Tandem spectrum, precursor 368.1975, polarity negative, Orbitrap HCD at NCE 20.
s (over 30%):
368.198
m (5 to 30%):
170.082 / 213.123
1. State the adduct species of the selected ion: [M-H]-
2. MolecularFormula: C21H27N3O3
3. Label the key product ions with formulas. 213.123 C10H17N2O3-; 170.082 C8H12NO3-
4. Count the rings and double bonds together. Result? 10
5. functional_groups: amide, benzene ring, indole, morpholine
6. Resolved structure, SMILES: CC(NC(=O)C1CCC1)C(=O)N1CCOCC1Cc1c[nH]c2ccccc12
